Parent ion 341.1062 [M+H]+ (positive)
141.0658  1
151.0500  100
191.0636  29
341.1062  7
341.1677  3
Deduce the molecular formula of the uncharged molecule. C17H16N4O2S. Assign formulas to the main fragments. 191.0636 C10H11N2S+, 151.0500 C7H7N2O2+. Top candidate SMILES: Cc1cc(=O)n(CC(=O)Nc2ccccc2-c2csc(C)n2)cn1. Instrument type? Orbitrap ID-X. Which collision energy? 15% (normalized).
